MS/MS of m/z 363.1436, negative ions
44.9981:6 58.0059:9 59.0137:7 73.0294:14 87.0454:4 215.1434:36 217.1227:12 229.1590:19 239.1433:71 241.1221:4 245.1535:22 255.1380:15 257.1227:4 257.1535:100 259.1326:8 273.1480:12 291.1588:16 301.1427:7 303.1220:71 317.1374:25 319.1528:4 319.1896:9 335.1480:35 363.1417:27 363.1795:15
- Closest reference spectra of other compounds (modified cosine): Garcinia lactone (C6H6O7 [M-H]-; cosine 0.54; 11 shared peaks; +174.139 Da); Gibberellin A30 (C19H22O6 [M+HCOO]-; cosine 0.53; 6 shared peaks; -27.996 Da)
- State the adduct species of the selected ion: [M-H]-
- Neutral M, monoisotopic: 364.1522
- What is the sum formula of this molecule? C19H24O7
- Deduce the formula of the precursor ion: C19H23O7-
- Structural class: Lipids and lipid-like molecules > Prenol lipids > Diterpenoids
- What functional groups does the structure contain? carboxylic acid; lactone; alcohol
- Identify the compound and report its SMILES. C=C1CC23CC1CCC2C12OC(=O)C(C)(C(O)C(O)C1O)C2C3C(=O)O
- Name: Gibberellin A79
- MS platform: Orbitrap ID-X
- Collision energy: NCE 30%
